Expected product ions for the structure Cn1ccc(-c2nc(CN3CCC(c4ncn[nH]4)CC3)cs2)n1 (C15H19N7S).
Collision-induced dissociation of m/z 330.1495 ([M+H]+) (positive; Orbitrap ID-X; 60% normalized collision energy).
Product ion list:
(44.979 17)
(70.995 100)
(108.055 59)
(122.071 4)
(134.071 2)
(137.017 3)
(151.032 4)
(178.043 84)
